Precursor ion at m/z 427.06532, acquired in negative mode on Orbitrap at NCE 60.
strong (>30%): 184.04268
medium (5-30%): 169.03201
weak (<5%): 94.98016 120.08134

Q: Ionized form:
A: [M+Cl]-
Q: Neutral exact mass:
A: 392.0961
Q: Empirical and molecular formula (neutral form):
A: C19H21ClN2O3S
Q: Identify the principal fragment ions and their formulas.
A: 120.08134 C8H10N-
Q: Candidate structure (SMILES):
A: C(NS(=O)(=O)c1ccc(C)cc1C)C1CC(=O)N(c2ccc(Cl)cc2)C1
